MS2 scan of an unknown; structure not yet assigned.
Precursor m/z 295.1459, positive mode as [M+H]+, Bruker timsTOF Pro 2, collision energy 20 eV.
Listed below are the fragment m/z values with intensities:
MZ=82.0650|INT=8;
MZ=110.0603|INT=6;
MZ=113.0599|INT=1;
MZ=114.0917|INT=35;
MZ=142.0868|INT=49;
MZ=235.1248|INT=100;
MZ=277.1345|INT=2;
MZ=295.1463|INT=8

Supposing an [M+H]+ ion, M works out to 295.1459 - 1.0073 = 294.1386 Da.
Taking C15H19FN2O3 from the 25 candidates at 10 ppm (+2.2 ppm error, RDBE 7).
Product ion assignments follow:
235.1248 C13H16FN2O+, loss of C2H4O2
142.0868 C7H12NO2+, loss of C8H8FNO
114.0917 C6H12NO+, loss of C9H8FNO2
110.0603 C6H8NO+, loss of C9H12FNO2
82.0650 C5H8N+, loss of C10H12FNO3
Fragment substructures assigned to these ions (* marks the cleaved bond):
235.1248 *C1(NCC(=O)Nc2ccc(C)c(F)c2)CCC1
142.0868 *CNC1(C(=O)OC)CCC1
82.0650 *CNC1(*)CCC1
Result: methyl 1-({[(3-fluoro-4-methylphenyl)carbamoyl]methyl}amino)cyclobutane-1-carboxylate | C15H19FN2O3 | COC(=O)C1(NCC(=O)Nc2ccc(C)c(F)c2)CCC1
Remember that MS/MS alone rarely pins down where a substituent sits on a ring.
